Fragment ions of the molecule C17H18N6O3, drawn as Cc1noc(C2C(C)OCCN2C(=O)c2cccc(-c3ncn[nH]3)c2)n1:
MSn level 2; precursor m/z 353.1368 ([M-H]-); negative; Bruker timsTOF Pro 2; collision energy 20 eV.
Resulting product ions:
mz,intensity,formula
144.0562,4,C8H6N3-
188.0467,24,
213.0785,6,C11H9N4O-
225.0777,3,C12H9N4O-
231.0892,25,C11H11N4O2-
239.0941,3,C13H11N4O-
251.0944,2,C14H11N4O-
257.0686,12,
269.1052,29,C14H13N4O2-
312.1107,4,C15H14N5O3-
353.1374,100,C17H17N6O3-
CCS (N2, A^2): 188.1
